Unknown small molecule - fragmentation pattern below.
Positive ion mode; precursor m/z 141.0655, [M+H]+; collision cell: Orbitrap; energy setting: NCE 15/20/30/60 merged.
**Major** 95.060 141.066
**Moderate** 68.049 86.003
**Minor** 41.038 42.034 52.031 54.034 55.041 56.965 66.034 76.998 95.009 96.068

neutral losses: CH2O2 (formic acid (or H2O + CO)) to 95.060
formula: C6H8N2O2
smiles: Cn1nccc1CC(=O)O
